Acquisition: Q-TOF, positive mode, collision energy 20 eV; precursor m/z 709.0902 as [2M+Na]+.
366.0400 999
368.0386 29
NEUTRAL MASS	343.0501
FORMULA	C12H13F4NO4S
PRECURSOR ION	C24H26F8N2NaO8S2+
